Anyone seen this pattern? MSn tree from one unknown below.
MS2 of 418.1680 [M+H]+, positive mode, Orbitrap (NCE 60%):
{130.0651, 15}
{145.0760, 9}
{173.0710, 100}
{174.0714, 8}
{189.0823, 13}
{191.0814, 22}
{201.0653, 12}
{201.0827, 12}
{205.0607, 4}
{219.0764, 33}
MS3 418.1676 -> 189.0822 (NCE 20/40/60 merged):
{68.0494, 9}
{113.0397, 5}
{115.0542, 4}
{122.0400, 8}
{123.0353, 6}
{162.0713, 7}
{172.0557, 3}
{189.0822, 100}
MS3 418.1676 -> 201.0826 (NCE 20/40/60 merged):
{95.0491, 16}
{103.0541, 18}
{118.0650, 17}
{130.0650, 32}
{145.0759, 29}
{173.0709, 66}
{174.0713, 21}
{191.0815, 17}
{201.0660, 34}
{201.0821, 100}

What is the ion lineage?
C23H21FN5O2+ -(C12H11N3O2)-> C11H10FN2+
C23H21FN5O2+ -(C11H11N3O2)-> C12H10FN2+
- Determine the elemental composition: C23H20FN5O2
- Structure, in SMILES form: Cc1c[nH]c(=O)n1-c1cccc(C(=O)N2CCc3c(ncn3-c3ccc(F)cc3)C2)c1
